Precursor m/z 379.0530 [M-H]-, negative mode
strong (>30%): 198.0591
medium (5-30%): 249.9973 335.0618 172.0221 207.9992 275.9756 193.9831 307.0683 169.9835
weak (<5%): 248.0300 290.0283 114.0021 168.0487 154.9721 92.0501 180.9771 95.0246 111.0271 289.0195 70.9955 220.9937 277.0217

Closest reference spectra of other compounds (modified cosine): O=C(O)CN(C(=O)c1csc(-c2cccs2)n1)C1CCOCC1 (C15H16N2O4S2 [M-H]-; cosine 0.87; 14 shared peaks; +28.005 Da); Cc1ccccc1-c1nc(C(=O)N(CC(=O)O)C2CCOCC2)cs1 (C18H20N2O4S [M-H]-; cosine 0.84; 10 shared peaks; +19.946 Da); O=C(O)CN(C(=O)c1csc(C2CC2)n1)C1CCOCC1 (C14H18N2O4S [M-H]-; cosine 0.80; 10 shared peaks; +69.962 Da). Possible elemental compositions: C16H15ClFN4O2P (-0.6 ppm), C17H17ClN2O4S (+1.4 ppm), C11H21FO9S2 (-2.2 ppm); 191 CHNOPSFCl formulas within 10 ppm. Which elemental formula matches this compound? C17H17ClN2O4S. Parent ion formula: C17H16ClN2O4S-. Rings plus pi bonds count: 10. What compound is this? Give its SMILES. O=C(O)CN(C(=O)c1csc(-c2ccc(Cl)cc2)n1)C1CCOCC1. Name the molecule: 2-{1-[2-(4-chlorophenyl)-1,3-thiazol-4-yl]-N-(oxan-4-yl)formamido}acetic acid. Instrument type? Bruker timsTOF Pro 2. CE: 40 eV. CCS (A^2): 196.4.
